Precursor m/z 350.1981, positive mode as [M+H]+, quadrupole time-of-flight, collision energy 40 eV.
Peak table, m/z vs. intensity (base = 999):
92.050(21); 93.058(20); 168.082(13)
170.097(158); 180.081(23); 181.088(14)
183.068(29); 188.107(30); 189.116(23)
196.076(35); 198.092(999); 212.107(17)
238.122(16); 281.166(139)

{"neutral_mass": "349.1903", "precursor_ion": "C20H24N5O+", "fragments": "281.166 C18H21N2O+; 198.092 C13H12NO+; 196.076 C13H10NO+; 188.107 C12H14NO+; 170.097 C12H12N+", "formula": "C20H23N5O", "rdbe": "12", "smiles": "c1ccc(COc2cccc(CN3CCCC(n4cncn4)C3)c2)nc1"}
